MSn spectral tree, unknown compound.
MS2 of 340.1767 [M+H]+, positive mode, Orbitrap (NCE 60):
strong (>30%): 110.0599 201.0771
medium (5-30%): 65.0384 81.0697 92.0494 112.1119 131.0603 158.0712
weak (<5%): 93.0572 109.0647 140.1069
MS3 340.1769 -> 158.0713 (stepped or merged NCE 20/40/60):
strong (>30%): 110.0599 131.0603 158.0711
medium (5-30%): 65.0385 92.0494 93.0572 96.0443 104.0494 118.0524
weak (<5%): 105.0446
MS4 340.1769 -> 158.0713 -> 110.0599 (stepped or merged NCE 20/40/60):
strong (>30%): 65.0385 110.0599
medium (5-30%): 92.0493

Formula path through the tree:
C18H22N5O2+ -(C9H14N2O2)-> C9H8N3+
What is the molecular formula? C18H21N5O2
SMILES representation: N1(c2ccnn2Cc2ccccn2)C(=O)N(C)C2(CCCCC2)C1=O
